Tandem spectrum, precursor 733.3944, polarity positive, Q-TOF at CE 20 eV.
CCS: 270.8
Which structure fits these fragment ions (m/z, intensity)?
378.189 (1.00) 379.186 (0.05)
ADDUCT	[2M+Na]+
FORMULA	C19H25N5O2
